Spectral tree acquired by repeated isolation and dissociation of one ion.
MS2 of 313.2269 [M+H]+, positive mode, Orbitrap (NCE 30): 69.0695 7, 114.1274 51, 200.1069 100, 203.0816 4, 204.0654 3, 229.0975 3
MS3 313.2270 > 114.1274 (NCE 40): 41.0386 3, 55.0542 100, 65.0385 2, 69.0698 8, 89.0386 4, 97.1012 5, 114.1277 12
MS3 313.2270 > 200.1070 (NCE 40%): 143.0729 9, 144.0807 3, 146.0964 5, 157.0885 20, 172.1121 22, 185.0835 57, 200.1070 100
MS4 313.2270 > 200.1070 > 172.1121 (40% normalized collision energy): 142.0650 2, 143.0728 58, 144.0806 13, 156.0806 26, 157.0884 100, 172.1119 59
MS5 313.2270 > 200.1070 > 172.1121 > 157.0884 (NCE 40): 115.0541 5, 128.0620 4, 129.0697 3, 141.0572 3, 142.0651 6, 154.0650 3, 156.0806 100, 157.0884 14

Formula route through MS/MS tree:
C20H29N2O+ -(C13H13NO)-> C7H16N+
C20H29N2O+ -(C7H15N)-> C13H14NO+ -(CO)-> C12H14N+ -(CH3)-> C11H11N+
{"formula": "C20H28N2O", "smiles": "C1CCCC(CC)N1Cc1c(C)[nH]c2ccc(CC)cc2c1=O"}
